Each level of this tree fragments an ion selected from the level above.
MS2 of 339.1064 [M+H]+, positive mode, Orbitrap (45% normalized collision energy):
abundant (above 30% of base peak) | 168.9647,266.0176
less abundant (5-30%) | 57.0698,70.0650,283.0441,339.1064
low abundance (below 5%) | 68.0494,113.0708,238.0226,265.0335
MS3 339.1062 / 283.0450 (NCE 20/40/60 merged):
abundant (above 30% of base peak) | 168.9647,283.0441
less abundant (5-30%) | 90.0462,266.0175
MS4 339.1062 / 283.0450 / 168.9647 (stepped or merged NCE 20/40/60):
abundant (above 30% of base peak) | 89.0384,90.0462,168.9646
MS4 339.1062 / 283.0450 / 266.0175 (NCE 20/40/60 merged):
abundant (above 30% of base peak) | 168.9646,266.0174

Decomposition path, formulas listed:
C16H24BrN2O+, minus C4H8 gives C12H16BrN2O+, minus C5H10N2O gives C7H6Br+
C16H24BrN2O+, minus C4H8 gives C12H16BrN2O+, minus H3N gives C12H13BrNO+
1. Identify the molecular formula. C16H23BrN2O
2. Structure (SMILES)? CC(C)(C)NC(=O)C1CCN(Cc2ccccc2Br)C1
